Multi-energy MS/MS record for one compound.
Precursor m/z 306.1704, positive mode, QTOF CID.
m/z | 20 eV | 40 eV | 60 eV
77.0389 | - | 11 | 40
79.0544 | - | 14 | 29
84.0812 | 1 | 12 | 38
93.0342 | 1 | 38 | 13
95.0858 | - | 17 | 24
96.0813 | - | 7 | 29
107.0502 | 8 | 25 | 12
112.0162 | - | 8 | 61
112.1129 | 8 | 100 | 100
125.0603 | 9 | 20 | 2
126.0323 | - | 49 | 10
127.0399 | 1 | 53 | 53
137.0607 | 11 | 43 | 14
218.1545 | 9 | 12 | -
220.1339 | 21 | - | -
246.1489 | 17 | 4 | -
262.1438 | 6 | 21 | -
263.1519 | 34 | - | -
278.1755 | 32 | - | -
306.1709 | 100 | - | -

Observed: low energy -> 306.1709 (C17H24NO4+) base peak; high energy -> 112.1129 (C7H14N+) base peak.
Selected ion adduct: [M+H]+. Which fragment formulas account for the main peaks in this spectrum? 278.1755 C16H24NO3+; 263.1519 C15H21NO3+; 262.1438 C15H20NO3+; 246.1489 C15H20NO2+; 220.1339 C13H18NO2+; 218.1545 C14H20NO+; 127.0399 C6H7O3+; 112.1129 C7H14N+. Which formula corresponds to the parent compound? C17H23NO4. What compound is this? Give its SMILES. C=CCC1N(C(=O)c2cc(=O)c(OC)co2)CCCC1(C)C.
